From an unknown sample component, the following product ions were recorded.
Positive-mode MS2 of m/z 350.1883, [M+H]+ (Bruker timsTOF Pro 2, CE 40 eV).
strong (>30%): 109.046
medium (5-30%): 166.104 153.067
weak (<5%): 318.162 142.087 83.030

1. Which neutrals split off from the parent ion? CH4O (methanol) to 318.162
2. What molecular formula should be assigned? C18H24FN3O3
3. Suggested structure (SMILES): C(c1ccccc1F)N(C(=O)NC1CCCN(C(=O)OC)C1)C1CC1
